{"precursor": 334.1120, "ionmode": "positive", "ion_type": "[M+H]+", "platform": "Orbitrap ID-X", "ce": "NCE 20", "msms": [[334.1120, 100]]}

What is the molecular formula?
C18H15N5S
